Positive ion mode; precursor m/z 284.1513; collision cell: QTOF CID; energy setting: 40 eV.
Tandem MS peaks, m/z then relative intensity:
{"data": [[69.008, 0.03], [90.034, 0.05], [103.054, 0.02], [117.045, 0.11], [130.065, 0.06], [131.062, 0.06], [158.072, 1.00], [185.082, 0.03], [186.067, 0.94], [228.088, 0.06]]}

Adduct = [M+H]+
Formula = C15H17N5O
Smiles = Cc1nnc(-c2ccc(-c3nc(C(C)(C)C)no3)cc2)[nH]1
